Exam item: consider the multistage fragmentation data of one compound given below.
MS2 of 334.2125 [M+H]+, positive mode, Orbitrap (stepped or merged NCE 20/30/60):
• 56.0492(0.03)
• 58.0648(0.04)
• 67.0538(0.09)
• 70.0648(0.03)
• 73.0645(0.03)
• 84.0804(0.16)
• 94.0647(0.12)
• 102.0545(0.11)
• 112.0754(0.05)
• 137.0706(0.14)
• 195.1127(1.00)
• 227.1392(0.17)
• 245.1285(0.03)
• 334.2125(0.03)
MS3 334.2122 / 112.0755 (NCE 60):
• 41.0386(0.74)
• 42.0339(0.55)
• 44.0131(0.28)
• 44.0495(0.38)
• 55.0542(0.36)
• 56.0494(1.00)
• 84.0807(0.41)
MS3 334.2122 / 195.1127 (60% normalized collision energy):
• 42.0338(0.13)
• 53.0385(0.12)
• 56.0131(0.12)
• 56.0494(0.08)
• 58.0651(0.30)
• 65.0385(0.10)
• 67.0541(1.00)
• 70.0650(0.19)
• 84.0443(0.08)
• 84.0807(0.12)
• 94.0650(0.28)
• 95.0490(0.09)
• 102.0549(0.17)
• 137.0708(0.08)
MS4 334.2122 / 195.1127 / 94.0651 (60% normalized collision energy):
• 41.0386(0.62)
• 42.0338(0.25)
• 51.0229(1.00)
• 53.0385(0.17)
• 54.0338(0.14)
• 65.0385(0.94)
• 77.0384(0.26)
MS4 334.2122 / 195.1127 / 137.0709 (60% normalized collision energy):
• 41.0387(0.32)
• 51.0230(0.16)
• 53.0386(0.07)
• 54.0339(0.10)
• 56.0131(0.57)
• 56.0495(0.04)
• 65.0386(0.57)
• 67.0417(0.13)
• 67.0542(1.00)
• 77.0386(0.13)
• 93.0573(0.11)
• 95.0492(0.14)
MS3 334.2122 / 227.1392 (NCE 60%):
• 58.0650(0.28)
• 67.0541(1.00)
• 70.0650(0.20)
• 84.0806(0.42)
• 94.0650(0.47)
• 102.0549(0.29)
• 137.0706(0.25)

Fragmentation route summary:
C18H28N3O3+, minus C12H18N2O2 gives C6H10NO+
C18H28N3O3+, minus C8H13NO gives C10H15N2O2+, minus C4H7NO2 gives C6H8N+
C18H28N3O3+, minus C8H13NO gives C10H15N2O2+, minus C3H6O gives C7H9N2O+
C18H28N3O3+, minus C7H9N gives C11H19N2O3+
Question: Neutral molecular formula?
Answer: C18H27N3O3
Question: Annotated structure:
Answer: COCC(C)NC(=O)C1CCCN(C(=O)Nc2cccc(C)c2)C1
